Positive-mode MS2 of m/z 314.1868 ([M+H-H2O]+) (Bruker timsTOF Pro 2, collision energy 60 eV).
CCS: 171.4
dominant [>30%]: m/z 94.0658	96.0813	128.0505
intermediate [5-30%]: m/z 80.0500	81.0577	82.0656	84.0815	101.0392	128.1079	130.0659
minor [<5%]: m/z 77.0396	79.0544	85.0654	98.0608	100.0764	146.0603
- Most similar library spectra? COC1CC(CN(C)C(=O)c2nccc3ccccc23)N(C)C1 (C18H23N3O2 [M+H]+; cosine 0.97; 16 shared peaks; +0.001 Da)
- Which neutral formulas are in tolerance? C18H25N3O3 (+1.5 ppm), C16H27F2N3S (+2.2 ppm), C12H26N7O2P (+4.6 ppm), C18H28ClF2N (+6.8 ppm); 23 CHNOPSFCl formulas within 10 ppm
- Give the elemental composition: C18H25N3O3
- Which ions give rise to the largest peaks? 128.0505 C9H6N+, 96.0813 C6H10N+, 94.0658 C6H8N+, 82.0656 C5H8N+, 81.0577 C5H7N+
- Annotation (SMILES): C1CCCC(Oc2ccccc2)C1NC(=O)NC1CCN(C)C1=O
